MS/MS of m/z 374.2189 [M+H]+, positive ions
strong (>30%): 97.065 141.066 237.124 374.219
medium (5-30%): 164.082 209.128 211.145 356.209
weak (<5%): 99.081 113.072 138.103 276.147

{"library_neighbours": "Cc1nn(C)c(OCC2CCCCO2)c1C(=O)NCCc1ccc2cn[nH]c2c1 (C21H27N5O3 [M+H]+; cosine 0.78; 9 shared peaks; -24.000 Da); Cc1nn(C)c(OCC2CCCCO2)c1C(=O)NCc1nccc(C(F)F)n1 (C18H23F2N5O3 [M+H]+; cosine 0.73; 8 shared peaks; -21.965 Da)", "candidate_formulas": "C19H27N5O3 (+0.6 ppm), C16H31ClF3N3O (+2.3 ppm), C11H31N7O5S (+2.4 ppm), C16H28FN5O4 (-2.4 ppm); 42 CHNOPSFCl formulas within 10 ppm", "formula": "C19H27N5O3", "fragments": "356.209 C19H26N5O2+; 237.124 C12H17N2O3+; 211.145 C11H19N2O2+; 209.128 C11H17N2O2+; 164.082 C8H10N3O+; 141.066 C6H9N2O2+; 99.081 C6H11O+; 97.065 C6H9O+", "smiles": "Cc1cc(CNC(=O)c2c(C)nn(C)c2OCC2CCCCO2)nc(C)n1", "instrument": "Bruker timsTOF Pro 2", "collision_energy": "20 eV", "ccs": "195.6"}
